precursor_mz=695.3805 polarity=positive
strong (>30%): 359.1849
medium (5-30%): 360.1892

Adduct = [2M+Na]+
Formula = C20H24N4O
Instrument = Bruker timsTOF Pro 2
Collision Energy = 40 eV
Ccs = 268.1
